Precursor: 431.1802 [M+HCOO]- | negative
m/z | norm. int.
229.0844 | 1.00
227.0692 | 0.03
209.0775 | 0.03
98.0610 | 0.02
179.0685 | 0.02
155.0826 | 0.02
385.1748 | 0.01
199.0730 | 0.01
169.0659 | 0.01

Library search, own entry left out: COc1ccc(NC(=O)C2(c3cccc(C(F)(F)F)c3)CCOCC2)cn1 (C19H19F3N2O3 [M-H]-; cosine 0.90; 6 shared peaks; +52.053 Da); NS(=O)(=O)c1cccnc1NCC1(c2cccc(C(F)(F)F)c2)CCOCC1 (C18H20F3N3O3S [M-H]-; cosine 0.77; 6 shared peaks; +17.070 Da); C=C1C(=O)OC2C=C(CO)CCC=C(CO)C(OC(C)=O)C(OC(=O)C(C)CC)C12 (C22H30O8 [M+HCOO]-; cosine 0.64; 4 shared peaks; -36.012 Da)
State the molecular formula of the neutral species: C19H25F3N2O3
Assign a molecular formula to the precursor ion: C20H26F3N2O5-
Write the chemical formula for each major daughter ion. 229.0844 C12H12F3O-
Proposed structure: O=C(NCC1(c2cccc(C(F)(F)F)c2)CCOCC1)N1CCCC(O)C1
Instrument: Bruker timsTOF Pro 2
Which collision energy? 40 eV
Collision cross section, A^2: 193.5
